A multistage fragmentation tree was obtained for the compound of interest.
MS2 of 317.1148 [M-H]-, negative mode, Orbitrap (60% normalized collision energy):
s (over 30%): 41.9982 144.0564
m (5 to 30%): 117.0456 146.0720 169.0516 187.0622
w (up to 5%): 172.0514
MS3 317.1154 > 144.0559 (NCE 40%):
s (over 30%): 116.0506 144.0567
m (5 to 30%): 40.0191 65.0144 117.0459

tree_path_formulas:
C17H13N6O- -(C9H7N3O)-> C8H6N3-
Identify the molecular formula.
C17H14N6O
2D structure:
c1cnccc1-c1cc(C(=O)NCc2nc3ccccc3[nH]2)[nH]n1
